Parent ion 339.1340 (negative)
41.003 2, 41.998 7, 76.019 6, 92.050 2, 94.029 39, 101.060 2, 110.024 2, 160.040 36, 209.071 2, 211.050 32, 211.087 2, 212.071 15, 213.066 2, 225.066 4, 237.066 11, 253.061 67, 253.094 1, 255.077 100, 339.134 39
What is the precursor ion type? [M-H]-. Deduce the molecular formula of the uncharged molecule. C19H20N2O4. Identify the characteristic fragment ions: 41.998 = cyanate. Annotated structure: c1cc(C(=O)Nc2cccc(C(C)=O)c2)cnc1OC1CCOCC1. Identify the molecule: N-(3-acetylphenyl)-6-(oxan-4-yloxy)pyridine-3-carboxamide. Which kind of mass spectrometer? Orbitrap ID-X. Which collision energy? NCE 45%.
